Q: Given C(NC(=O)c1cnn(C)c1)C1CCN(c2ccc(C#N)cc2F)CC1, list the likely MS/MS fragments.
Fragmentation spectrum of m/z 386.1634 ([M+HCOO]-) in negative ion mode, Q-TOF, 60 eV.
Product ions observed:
strong (>30%): 135.0373
medium (5-30%): 100.0178 153.0452
Ion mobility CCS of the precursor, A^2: 207.9
